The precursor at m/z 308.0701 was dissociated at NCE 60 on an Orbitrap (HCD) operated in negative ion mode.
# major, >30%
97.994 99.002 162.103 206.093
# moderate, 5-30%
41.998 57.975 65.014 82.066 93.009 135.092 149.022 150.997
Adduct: [M-H]-
Candidate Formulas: C14H16FN3S2 (+1.3 ppm), C16H12ClN5 (-2.4 ppm), C13H15N3O4S (-3.1 ppm); 29 CHNOPSFCl formulas within 5 ppm
Formula: C13H15N3O4S
Fragments: 150.997 C6H3N2OS-; 82.066 C5H8N-; 41.998 CNO-
Smiles: CC(C)CC(NC(=O)c1cnc2sccn2c1=O)C(=O)O
